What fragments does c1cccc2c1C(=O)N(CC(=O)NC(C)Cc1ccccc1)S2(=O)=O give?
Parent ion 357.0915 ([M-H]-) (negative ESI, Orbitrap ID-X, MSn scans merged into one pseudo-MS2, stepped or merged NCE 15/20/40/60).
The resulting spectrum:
41.998(55),44.998(38),63.962(97),93.035(13),132.045(12),141.001(100),181.991(45)
